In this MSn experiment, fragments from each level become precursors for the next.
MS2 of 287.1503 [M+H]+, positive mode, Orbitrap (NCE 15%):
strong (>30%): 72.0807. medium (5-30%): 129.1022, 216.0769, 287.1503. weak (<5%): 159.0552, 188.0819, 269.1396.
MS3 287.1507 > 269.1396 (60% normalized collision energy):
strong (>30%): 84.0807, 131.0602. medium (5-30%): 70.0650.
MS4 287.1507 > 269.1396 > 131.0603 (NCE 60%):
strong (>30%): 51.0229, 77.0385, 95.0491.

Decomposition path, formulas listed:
C15H19N4O2+ -(H2O)-> C15H17N4O+ -(C7H10N2O)-> C8H7N2+
Formula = C15H18N4O2
Smiles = C(NC(=O)Cc1ccc2[nH]ncc2c1)C(=O)N1CCCC1
